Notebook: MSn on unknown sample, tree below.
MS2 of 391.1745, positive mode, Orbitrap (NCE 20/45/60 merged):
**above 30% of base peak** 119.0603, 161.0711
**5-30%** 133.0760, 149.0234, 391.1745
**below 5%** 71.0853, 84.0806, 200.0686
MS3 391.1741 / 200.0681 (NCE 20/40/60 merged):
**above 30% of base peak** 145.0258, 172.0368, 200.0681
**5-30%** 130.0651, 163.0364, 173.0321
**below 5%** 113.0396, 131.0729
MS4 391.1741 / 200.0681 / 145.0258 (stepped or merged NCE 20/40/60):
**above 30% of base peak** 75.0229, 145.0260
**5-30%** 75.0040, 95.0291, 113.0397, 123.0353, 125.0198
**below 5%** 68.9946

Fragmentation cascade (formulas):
C20H22F3N4O+, minus C10H13N3O gives C10H9F3N+, minus C3H5N gives C7H4F3+
State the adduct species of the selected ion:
[M+H]+
What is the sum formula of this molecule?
C20H21F3N4O
Q: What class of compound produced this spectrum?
Piperazines
What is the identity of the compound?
Flibanserin
Identify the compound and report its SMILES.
O=c1[nH]c2ccccc2n1CCN1CCN(c2cccc(C(F)(F)F)c2)CC1
